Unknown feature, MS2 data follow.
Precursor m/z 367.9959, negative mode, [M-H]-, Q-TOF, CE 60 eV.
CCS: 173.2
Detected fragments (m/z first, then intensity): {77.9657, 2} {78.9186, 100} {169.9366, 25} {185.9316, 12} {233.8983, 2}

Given [M-H]-, one obtains M = 367.9959 + 1.0073 = 369.0032 Da.
Elemental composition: C15H16BrNO3S, -0.7 ppm, RDBE 8.
Given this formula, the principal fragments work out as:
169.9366 C6H3BrO-, loss of C9H12NO2S
78.9186 Br-, loss of C15H15NO3S; bromide
Candidate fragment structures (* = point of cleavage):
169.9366 *Oc1cc(*)ccc1Br
Answer: C15H16BrNO3S, COc1cc(S(=O)(=O)NC(C)c2ccccc2)ccc1Br
